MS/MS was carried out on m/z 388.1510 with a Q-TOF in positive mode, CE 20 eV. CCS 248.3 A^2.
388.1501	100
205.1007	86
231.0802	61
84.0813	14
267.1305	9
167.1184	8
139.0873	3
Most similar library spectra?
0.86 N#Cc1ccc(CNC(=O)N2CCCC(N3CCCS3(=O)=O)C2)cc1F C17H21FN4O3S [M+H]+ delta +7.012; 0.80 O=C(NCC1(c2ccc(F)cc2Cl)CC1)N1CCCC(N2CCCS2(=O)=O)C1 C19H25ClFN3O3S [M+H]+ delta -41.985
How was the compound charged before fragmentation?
[M+H]+
Write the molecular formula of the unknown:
C17H23F2N3O3S
Fragment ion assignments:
267.1305 C14H17F2N2O+; 205.1007 C8H17N2O2S+; 84.0813 C5H10N+
Anything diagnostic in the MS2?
84.0813 = tetrahydropyridinium (piperidine type)
Functional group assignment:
sulfonamide, urea, benzene ring, piperidine, aryl fluoride
Molecular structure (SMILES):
O=C(NCCc1cc(F)ccc1F)N1CCCC(N2CCCS2(=O)=O)C1
